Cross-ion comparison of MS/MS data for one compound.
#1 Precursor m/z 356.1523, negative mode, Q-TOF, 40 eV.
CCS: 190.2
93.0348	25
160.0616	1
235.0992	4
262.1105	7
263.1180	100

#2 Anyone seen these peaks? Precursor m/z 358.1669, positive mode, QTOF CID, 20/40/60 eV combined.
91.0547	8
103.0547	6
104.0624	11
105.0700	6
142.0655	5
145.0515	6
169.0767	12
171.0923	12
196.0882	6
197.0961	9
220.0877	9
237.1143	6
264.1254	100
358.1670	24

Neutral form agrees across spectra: 357.1596 from 356.1523 as [M-H]-; 357.1596 from 358.1669 as [M+H]+.
Candidate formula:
C21H19N5O
Peak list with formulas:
from the [M+H]+ precursor, 264.1254 C15H14N5+, 197.0961 C14H13O+, 169.0767 C11H9N2+, 104.0624 C8H8+, 91.0547 C7H7+
Elucidated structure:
c1cnn(-c2cncc(NCc3cccc(COc4ccccc4)c3)n2)c1
